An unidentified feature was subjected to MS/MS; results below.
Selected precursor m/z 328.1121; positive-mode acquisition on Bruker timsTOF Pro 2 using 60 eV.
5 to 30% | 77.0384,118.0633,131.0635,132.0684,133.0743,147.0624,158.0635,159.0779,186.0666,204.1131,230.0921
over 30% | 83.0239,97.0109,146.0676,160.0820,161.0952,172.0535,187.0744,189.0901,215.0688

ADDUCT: [M+H]+
FORMULA: C17H17N3O2S
SMILES: COc1cccc(-c2cc(NC(=O)Cc3cccs3)n(C)n2)c1
